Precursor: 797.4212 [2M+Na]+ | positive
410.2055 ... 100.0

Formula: C21H29N3O4
Fragments: 410.2055 C21H29N3NaO4+
Instrument: Bruker timsTOF Pro 2
Collision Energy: 20 eV
Ccs: 281.5
